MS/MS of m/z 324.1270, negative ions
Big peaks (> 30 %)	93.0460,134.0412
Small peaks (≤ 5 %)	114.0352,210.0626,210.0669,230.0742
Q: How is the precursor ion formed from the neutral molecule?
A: [M-H]-
Q: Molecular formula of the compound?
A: C17H16FN5O
Q: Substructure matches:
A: amide, benzene ring, pyrazole, aryl fluoride
Q: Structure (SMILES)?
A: Cc1nnccc1C(=O)NCCc1ccn(-c2ccc(F)cc2)n1
Q: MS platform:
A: Bruker timsTOF Pro 2
Q: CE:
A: 40 eV
Q: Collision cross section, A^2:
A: 184.8
